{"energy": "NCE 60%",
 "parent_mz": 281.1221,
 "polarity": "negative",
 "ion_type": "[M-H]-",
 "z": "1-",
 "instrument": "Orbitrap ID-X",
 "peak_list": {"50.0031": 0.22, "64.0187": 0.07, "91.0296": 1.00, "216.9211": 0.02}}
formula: C13H16F2N4O
groups: amide, tertiary amine, nitrile, piperidine
smiles: N#Cc1ccc(C(=O)NC2CCN(CC(F)F)CC2)[nH]1
